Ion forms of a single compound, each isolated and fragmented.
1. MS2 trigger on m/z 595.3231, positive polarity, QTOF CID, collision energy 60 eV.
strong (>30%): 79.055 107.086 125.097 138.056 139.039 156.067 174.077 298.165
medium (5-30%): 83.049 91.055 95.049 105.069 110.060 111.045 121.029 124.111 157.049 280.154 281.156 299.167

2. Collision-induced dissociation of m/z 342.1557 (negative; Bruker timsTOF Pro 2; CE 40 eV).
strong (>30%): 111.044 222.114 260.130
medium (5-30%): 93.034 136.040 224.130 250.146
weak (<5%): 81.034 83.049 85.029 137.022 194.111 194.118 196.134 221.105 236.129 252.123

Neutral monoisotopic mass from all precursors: 297.1579 from 595.3231 as [2M+H]+, 297.1575 from 342.1557 as [M+HCOO]-.
Top-ranked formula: C15H23NO5
Write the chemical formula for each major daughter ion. from the [M+HCOO]- precursor, 260.130 C15H18NO3-, 224.130 C12H18NO3-, 222.114 C12H16NO3-, 111.044 C6H7O2-, 93.034 C6H5O-
Propose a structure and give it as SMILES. O=C(NC1CCCC2OCCC12)C1=CC(O)C(O)C(O)C1
